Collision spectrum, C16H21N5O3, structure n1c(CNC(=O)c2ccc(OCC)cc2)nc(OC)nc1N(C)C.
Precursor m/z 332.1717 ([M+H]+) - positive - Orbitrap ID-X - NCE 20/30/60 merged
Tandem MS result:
65.0382 <2>, 85.0756 <3>, 111.0435 <3>, 121.0279 <86>, 149.0593 <100>, 314.1616 <7>, 332.1719 <49>
